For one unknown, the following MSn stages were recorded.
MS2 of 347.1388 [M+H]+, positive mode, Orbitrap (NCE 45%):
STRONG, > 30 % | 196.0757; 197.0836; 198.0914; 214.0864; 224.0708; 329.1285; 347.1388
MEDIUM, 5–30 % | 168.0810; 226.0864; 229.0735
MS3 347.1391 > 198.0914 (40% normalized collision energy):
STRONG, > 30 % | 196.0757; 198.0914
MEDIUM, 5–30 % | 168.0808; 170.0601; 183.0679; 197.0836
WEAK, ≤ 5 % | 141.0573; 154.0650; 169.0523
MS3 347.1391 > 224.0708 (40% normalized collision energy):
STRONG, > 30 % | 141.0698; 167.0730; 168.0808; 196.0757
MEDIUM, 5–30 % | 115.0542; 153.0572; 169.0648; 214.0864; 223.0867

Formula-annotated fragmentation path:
C21H19N2O3+ -(C8H7NO2)-> C13H12NO+
C21H19N2O3+ -(C7H9NO)-> C14H10NO2+
- What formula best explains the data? C21H18N2O3
- 2D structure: Cc1cccc(O)c1NC(=O)c1cncc(-c2ccc3c(c2)CCO3)c1
